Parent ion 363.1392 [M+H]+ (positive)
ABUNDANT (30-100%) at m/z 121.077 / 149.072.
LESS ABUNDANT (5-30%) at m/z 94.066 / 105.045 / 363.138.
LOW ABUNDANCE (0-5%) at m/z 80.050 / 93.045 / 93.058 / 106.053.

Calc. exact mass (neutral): 362.1310. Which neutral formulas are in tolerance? C18H20ClFN4O (+2.6 ppm), C13H25F3N2O2S2 (+2.7 ppm), C11H22N8O2S2 (+3.3 ppm), C15H18N6O5 (-5.4 ppm), C11H16F6N6O (+8.1 ppm); 104 CHNOPSFCl formulas within 10 ppm. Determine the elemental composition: C18H20ClFN4O. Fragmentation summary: 106.053 C6H6N2+, 80.050 C5H6N+. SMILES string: Cn1ncc(C(=O)NC2CCN(c3ccc(Cl)c(F)c3)C2)c1C1CC1. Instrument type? Bruker timsTOF Pro 2. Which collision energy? 20/40/60 eV combined. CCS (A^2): 187.5.
